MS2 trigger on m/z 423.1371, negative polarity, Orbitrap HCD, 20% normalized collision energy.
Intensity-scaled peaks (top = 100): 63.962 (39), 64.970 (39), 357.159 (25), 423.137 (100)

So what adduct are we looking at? [M-H]-. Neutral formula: C23H24N2O4S. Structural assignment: CCOc1ccc2ccccc2c1C(=O)Nc1ccc(N2CCCCS2(=O)=O)cc1.
